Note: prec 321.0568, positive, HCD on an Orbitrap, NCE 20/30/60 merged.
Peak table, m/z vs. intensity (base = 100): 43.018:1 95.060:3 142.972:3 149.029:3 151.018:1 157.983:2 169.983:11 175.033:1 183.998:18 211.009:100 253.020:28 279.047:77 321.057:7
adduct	[M+H]+
precursor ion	C14H14ClN4OS+
formula	C14H13ClN4OS
rdbe	10
groups	amide, benzene ring, pyrazole, thiazole, aryl chloride
smiles	CC(=O)N(CCn1cccn1)c1nc2c(Cl)cccc2s1
